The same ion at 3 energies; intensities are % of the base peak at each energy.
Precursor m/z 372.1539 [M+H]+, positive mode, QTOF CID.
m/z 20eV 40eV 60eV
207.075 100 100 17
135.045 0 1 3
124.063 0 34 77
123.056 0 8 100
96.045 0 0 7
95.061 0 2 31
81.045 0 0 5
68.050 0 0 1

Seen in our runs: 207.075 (C8H10F3N2O+) tops the low-energy scan, 123.056 (C6H7N2O+) tops the high-energy scan.
{"formula": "C17H20F3N3O3", "smiles": "C(c1c(C)nn(C)c1OCC(F)(F)F)N(C)Cc1ccc2c(c1)OCO2", "name": "[(1,3-dioxaindan-5-yl)methyl]({[1,3-dimethyl-5-(2,2,2-trifluoroethoxy)-1H-pyrazol-4-yl]methyl})methylamine"}
